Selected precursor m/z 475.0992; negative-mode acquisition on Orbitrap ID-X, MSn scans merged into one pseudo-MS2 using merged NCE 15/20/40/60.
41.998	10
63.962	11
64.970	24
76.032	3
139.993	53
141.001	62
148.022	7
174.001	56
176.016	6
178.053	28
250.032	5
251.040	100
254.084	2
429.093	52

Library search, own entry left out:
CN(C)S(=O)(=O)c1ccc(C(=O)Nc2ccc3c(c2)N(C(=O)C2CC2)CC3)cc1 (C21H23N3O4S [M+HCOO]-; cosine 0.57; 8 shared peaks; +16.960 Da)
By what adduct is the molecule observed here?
[M+HCOO]-
Neutral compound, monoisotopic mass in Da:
430.1021
Predicted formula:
C21H22N2O4S2
Which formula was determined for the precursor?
C22H23N2O6S2-
Molecular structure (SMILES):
CN(CC1CCCO1)S(=O)(=O)c1ccc(C(=O)Nc2ccc3sccc3c2)cc1
